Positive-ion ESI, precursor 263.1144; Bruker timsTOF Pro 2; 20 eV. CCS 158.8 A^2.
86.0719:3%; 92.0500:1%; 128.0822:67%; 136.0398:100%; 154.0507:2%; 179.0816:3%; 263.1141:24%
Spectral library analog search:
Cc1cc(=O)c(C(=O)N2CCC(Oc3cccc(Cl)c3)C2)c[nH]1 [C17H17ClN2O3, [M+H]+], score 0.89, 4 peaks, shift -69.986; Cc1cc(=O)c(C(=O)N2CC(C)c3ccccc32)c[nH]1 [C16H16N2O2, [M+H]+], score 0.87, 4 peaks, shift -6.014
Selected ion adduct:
[M+H]+
Determine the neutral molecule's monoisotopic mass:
262.1066
Formula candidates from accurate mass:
C12H14N4O3 (+2.0 ppm), C10H16F2N4S (+2.9 ppm), C11H18O7 (+7.1 ppm), C10H11FN8 (-7.4 ppm); 16 CHNOPSFCl formulas within 10 ppm
Molecular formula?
C12H14N4O3
What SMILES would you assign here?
C(c1noc(C)n1)N(C)C(=O)c1cncc(C)c1O
What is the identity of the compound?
4-hydroxy-N,5-dimethyl-N-[(5-methyl-1,2,4-oxadiazol-3-yl)methyl]pyridine-3-carboxamide
